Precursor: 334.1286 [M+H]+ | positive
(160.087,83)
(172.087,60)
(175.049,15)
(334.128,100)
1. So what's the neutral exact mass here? 333.1201
2. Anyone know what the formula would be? C16H14F3N5
3. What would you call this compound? N-{[1-methyl-3-(pyridin-4-yl)-1H-pyrazol-4-yl]methyl}-4-(trifluoromethyl)pyridin-2-amine
4. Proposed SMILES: Cn1cc(CNc2cc(C(F)(F)F)ccn2)c(-c2ccncc2)n1
5. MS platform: Bruker timsTOF Pro 2
6. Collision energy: 20 eV
7. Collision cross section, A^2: 178.2
